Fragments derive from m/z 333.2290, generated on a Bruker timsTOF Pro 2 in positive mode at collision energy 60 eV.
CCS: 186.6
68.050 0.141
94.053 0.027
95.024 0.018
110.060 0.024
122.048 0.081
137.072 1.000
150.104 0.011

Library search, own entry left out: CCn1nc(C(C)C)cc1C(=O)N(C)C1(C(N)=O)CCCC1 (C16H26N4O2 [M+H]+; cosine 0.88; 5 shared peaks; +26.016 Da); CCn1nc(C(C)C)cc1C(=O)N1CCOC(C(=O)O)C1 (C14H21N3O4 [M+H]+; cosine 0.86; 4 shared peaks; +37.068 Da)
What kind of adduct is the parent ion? [M+H]+
Candidate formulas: C18H28N4O2 (+1.5 ppm), C16H33N2O3P (-3.5 ppm), C13H28F4N4O (+5.4 ppm), C11H25FN10O (+6.1 ppm), C14H24N10 (+9.6 ppm); 15 CHNOPSFCl formulas within 10 ppm
Predicted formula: C18H28N4O2
Annotate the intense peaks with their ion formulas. 137.072 C7H9N2O+; 122.048 C6H6N2O+; 68.050 C4H6N+
Double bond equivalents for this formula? 7
Known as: 1-tert-butyl-N-[(3,5-dimethyl-1,2-oxazol-4-yl)methyl]-N-methyl-5-(propan-2-yl)-1H-pyrazole-3-carboxamide
Structure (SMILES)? C(=O)(c1cc(C(C)C)n(C(C)(C)C)n1)N(C)Cc1c(C)noc1C
